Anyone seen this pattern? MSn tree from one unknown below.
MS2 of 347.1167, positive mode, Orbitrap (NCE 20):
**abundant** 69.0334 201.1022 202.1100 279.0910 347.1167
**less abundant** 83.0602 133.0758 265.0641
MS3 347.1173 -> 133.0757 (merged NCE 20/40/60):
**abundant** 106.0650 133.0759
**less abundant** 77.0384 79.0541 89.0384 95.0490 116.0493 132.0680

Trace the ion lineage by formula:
C16H19N4O3S+ -(C8H10N2O3S)-> C8H9N2+
Q: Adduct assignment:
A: [M+H]+
Q: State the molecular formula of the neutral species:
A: C16H18N4O3S
Q: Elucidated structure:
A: Cn1cc(S(=O)(=O)Nc2ccc3c(c2)N(C(=O)C2CC2)CC3)cn1
